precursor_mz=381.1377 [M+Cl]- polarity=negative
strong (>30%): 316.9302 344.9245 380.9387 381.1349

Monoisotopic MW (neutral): 346.1681
Possible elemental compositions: C22H22N2O2 (+0.5 ppm), C11H27FN4O5S (-0.9 ppm), C17H25F3N2S (-2.2 ppm), C11H25ClF2N6O2 (-3.6 ppm), C9H27ClN8O2S (+4.8 ppm); 28 CHNOPSFCl formulas within 5 ppm
Neutral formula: C22H22N2O2
Which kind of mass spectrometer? Orbitrap ID-X, MSn scans merged into one pseudo-MS2
Collision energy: NCE 15/20/40/60 merged
